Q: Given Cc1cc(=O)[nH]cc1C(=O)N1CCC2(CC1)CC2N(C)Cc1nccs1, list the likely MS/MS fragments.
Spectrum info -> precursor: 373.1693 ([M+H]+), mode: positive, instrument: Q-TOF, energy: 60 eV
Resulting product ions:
mz[136.0397] = 100
mz[108.0812] = 20
mz[110.0967] = 17
mz[98.0063] = 11
mz[108.0449] = 10
mz[80.0499] = 9
mz[91.0547] = 5
mz[81.0704] = 5
mz[96.0813] = 3
mz[81.0340] = 3
mz[118.0290] = 3
mz[93.0636] = 3
